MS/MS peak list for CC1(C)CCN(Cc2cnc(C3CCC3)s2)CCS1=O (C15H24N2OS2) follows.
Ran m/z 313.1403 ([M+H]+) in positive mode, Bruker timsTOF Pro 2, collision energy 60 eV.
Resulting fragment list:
70.9957 16
77.0062 2
80.0503 5
91.0549 21
97.0112 17
98.0074 7
102.0469 2
104.0501 4
108.0812 2
111.0143 5
112.0217 4
117.0575 2
118.0656 31
124.0221 100
125.0426 3
134.0188 4
135.0266 12
136.0242 4
137.0296 3
152.0535 4
CCS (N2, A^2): 176.6
